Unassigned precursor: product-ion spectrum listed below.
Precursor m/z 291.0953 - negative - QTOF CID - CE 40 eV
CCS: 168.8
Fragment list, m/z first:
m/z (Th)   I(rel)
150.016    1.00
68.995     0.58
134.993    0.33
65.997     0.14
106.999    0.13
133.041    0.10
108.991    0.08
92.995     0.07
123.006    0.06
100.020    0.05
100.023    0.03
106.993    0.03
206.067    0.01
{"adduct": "[M-H]-", "formula": "C12H15F3N2O3", "groups": "amide; trifluoromethyl", "smiles": "Cc1noc(C(F)(F)F)c1C(=O)NCC1(C)CCOC1", "name": "3-methyl-N-[(3-methyloxolan-3-yl)methyl]-5-(trifluoromethyl)-1,2-oxazole-4-carboxamide"}
